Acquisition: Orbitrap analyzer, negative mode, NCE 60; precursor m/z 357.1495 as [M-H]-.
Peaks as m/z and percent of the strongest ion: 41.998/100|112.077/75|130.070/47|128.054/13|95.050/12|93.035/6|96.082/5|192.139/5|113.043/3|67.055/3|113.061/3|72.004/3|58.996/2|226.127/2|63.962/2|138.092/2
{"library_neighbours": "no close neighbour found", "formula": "C16H26N2O5S", "fragments": "130.070 C6H12NS-; 112.077 C6H10NO-; 41.998 CNO-", "class": "Organic acids and derivatives > Carboxylic acids and derivatives > Amino acids, peptides, and analogues", "name": "Cilastatin", "smiles": "CC1(C)CC1C(=O)NC(=CCCCCSCC(N)C(=O)O)C(=O)O"}
